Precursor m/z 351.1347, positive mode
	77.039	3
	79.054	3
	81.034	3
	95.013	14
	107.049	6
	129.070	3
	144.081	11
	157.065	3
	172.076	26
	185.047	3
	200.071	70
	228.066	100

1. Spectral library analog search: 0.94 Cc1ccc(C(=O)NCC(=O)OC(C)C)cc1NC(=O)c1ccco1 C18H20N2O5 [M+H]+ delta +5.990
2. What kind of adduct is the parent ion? [M+H]+
3. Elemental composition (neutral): C20H18N2O4
4. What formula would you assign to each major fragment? 228.066 C13H10NO3+, 200.071 C12H10NO2+, 172.076 C11H10NO+, 144.081 C10H10N+, 95.013 C5H3O2+
5. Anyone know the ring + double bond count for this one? 13
6. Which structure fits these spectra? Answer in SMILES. o1cccc1C(=O)Nc1cc(C(=O)Nc2ccc(C)cc2O)ccc1C
7. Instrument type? Bruker timsTOF Pro 2
8. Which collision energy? 40 eV
9. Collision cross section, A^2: 188.5
